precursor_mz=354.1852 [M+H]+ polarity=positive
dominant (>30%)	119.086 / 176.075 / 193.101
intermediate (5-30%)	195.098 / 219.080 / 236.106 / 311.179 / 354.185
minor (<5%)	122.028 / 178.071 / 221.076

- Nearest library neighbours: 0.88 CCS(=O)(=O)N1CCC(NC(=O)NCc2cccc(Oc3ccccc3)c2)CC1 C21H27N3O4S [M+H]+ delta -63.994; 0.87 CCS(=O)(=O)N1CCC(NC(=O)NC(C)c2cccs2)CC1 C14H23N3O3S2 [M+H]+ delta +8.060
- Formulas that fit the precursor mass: C17H27N3O3S (+1.7 ppm), C10H21F6N7 (+4.7 ppm), C12H25F2N7OS (-8.5 ppm); 43 CHNOPSFCl formulas within 10 ppm
- Which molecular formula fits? C17H27N3O3S
- Which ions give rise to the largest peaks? 236.106 C8H18N3O3S+; 219.080 C8H15N2O3S+; 176.075 C7H14NO2S+; 122.028 C3H8NO2S+; 119.086 C9H11+
- From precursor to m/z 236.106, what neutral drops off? C9H10
- What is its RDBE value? 6
- Best-matching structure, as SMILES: CCS(=O)(=O)N1CCC(NC(=O)NC(C)c2ccccc2C)CC1
- Compound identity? 3-[1-(ethanesulfonyl)piperidin-4-yl]-1-[1-(2-methylphenyl)ethyl]urea
- Instrument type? Bruker timsTOF Pro 2
- Which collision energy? 20 eV
- Collision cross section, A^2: 179.8
